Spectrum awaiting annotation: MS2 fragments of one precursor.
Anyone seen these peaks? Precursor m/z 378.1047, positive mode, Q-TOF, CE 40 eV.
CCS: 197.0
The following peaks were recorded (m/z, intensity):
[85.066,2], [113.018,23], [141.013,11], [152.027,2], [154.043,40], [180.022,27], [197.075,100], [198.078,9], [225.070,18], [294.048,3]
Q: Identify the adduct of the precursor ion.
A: [M+H]+
Q: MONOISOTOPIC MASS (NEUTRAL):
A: 377.0965
Q: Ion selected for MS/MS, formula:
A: C18H21ClN3O2S+
Q: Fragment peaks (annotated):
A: 180.022 C9H7ClNO+, 154.043 C6H8N3S+, 141.013 C5H5N2OS+
Q: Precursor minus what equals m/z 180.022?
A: C9H14N2OS
Q: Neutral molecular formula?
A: C18H20ClN3O2S
Q: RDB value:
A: 10
Q: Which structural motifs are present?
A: amide, benzene ring, thiazole, aryl chloride
Q: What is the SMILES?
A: c1(NC(=O)C(C)(C)C)nc(CC(=O)N2CCc3c(Cl)cccc32)cs1
